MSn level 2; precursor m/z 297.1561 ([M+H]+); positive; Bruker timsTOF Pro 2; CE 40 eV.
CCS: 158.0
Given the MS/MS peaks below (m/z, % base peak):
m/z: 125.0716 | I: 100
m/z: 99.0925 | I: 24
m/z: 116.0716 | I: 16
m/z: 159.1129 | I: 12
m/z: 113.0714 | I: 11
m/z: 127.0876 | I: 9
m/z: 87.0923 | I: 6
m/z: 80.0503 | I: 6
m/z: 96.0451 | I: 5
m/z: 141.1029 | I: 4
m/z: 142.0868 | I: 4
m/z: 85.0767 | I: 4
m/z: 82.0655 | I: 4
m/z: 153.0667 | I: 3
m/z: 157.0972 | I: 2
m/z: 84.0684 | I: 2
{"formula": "C13H20N4O4", "smiles": "COCC(=O)N1CCN(C(=O)NCc2cc(C)no2)CC1", "name": "4-(2-methoxyacetyl)-N-[(3-methyl-1,2-oxazol-5-yl)methyl]piperazine-1-carboxamide"}
